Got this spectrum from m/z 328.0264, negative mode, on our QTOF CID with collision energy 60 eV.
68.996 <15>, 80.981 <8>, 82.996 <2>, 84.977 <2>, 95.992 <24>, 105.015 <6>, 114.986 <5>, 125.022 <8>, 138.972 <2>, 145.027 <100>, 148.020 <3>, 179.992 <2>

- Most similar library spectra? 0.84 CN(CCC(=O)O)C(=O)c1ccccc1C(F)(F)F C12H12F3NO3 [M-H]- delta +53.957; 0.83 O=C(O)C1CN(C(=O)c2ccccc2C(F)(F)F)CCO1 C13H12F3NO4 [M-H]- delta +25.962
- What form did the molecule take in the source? [M-H]-
- Monoisotopic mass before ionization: 329.0333
- Provide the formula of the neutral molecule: C14H10F3NO3S
- Identify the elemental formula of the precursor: C14H9F3NO3S-
- Peak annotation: 145.027 C7H4F3-; 95.992 C4H2NS-; 68.996 CF3-
- Assign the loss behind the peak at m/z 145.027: C7H5NO3S
- Compound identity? methyl 5-[2-(trifluoromethyl)benzamido]thiophene-3-carboxylate
- Propose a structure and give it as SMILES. COC(=O)c1csc(NC(=O)c2ccccc2C(F)(F)F)c1
